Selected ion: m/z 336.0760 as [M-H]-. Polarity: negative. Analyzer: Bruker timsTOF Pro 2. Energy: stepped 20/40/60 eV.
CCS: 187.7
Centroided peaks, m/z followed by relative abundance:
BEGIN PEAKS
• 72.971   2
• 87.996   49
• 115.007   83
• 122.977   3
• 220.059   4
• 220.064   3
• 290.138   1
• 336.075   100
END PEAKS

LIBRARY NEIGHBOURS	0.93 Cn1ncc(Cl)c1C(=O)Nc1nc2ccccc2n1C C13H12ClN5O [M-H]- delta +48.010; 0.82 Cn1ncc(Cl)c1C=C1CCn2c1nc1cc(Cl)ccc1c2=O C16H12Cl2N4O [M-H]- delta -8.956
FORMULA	C15H16ClN3O4
GROUPS	carboxylic acid; amide; methoxy; benzene ring; pyrazole; aryl chloride
SMILES	COc1cc(C(=O)O)ccc1CCNC(=O)c1c(Cl)cnn1C
